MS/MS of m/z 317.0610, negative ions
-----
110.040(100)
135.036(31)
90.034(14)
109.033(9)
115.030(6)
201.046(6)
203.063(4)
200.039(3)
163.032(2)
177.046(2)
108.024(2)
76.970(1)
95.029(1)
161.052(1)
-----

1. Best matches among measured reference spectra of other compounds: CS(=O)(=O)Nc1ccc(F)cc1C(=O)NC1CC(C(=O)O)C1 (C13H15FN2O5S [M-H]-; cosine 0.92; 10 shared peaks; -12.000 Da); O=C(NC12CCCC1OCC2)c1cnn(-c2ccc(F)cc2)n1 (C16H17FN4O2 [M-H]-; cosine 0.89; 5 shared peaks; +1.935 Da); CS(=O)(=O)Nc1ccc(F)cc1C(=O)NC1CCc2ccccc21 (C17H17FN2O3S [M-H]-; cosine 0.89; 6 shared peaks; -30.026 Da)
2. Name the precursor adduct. [M-H]-
3. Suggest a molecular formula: C12H15FN2O5S
4. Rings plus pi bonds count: 6
5. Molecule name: 4-[(5-fluoro-2-methanesulfonamidophenyl)formamido]butanoic acid
6. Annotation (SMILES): O=S(C)(=O)Nc1ccc(F)cc1C(=O)NCCCC(=O)O
7. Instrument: Bruker timsTOF Pro 2
8. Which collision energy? 60 eV
9. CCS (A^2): 163.1
